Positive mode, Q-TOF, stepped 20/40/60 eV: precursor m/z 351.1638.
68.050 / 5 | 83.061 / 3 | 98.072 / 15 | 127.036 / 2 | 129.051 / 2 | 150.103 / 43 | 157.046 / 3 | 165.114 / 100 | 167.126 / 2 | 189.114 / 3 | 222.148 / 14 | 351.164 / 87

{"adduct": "[M+H]+", "candidate_formulas": "C17H20F2N4O2 (+3.1 ppm), C9H24F2N6O4S (+5.0 ppm), C19H27ClN2S (-5.2 ppm), C11H25F3N4O3S (-9.8 ppm); 57 CHNOPSFCl formulas within 10 ppm", "formula": "C17H20F2N4O2", "smiles": "CCc1nc2n(n1)CCCC2NC(=O)C(C)Oc1ccc(F)c(F)c1"}
